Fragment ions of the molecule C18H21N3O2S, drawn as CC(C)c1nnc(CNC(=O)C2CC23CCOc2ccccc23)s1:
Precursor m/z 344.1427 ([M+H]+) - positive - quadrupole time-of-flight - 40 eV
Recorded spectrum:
**30-100%** 129.0487 [C5H9N2S+] / 131.0861 [C10H11+] / 141.0705 [C11H9+] / 144.0574 / 158.0750 [C6H12N3S+] / 159.0808 [C11H11O+] / 169.0656 [C12H9O+] / 187.0759 [C12H11O2+]
